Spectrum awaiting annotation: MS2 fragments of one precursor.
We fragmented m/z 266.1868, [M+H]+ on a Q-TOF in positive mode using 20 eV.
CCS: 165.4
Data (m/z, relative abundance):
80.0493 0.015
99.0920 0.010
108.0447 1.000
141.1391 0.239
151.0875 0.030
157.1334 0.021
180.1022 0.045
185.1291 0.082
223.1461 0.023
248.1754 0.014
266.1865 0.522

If [M+H]+ is correct, the neutral compound is 266.1868 - 1.0073 = 265.1795 Da.
Within 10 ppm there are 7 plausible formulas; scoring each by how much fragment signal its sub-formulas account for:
C7H23N9S -0.7 ppm, 14%
C14H23N3O2 +1.9 ppm, 100%
C11H24FN3O3 -2.4 ppm, 21%
C9H24ClN7 +5.1 ppm, 93%
C7H20FN9O +7.7 ppm, 14%
Evidence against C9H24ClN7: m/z 185.1291 is matched only by C9H17N2O2+ from C14H23N3O2.
best_formula=C14H23N3O2 ppm_error=+1.9 rdbe=5
Can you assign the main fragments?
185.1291 C9H17N2O2+, loss of C5H7N
151.0875 C8H11N2O+, loss of C6H13NO
141.1391 C8H17N2+, loss of C6H7NO2
108.0447 C6H6NO+, loss of C8H18N2O
Fragment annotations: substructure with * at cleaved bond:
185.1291 *C(=O)N1CCN(CC(O)CC)CC1
141.1391 *C(CC)CN1CCN(*)CC1
108.0447 *C(=O)c1cccn1C
The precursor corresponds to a C14H23N3O2 species with structure CCC(O)CN1CCN(C(=O)c2cccn2C)CC1.
